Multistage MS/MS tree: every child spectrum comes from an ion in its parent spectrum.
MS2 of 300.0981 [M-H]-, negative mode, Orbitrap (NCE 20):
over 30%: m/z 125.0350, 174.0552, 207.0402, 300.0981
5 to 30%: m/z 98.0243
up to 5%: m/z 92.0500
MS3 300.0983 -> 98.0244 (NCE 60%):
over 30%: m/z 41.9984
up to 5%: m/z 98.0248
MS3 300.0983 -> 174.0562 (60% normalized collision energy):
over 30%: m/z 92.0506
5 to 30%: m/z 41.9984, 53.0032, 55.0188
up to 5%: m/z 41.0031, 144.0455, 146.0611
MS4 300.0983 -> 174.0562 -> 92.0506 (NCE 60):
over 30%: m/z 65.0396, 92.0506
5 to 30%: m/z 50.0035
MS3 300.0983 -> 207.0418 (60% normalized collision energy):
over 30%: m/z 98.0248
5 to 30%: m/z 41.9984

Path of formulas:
C15H14N3O4- -(C11H10N2O2)-> C4H4NO2-
C15H14N3O4- -(C5H6N2O2)-> C10H8NO2- -(C4H2O2)-> C6H6N-
C15H14N3O4- -(C6H7N)-> C9H7N2O4-
formula	C15H15N3O4
smiles	O=C(CCC(=O)Nc1ccccc1)NNC(=O)c1ccco1
